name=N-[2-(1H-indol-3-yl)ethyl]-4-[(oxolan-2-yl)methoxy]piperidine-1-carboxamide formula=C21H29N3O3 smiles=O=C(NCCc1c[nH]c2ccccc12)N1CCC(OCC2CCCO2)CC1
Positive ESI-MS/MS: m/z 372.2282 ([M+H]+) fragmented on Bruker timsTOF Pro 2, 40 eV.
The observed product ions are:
Big peaks (above 30% of base peak): 84.081 110.060 144.081
Mid-size peaks (5-30%): 67.054 85.065 112.076 187.086
CCS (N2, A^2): 184.8
